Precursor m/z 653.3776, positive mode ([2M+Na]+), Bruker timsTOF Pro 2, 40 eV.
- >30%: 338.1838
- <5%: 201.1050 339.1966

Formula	C18H25N3O2
Fragments	338.1838 C18H25N3NaO2+
Rdbe	8
